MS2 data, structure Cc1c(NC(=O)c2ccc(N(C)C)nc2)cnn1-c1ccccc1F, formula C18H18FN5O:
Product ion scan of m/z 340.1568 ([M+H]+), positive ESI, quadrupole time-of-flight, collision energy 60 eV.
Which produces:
LARGE: 80.050 [C5H6N+]; 94.066; 107.061 [C6H7N2+]; 121.077 [C7H9N2+]; 122.084; 135.056 [C7H7N2O+]; 149.071 [C8H9N2O+]
MEDIUM: 77.039 [C6H5+]; 78.034 [C5H4N+]; 79.042; 92.050 [C6H6N+]; 93.058; 95.030 [C6H4F+]; 104.050 [C7H6N+]; 106.054; 148.088
CCS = 180.9
